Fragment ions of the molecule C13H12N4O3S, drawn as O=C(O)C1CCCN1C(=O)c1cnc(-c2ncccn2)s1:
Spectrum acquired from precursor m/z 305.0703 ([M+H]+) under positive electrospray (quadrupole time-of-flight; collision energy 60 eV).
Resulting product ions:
79.0298=23 [C4H3N2+]
106.0406=48
120.0559=25
122.0603=28
123.0017=24 [C5H3N2S+]
162.0125=100 [C7H4N3S+]
164.0284=73 [C7H6N3S+]
177.0366=18
CCS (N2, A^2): 165.3
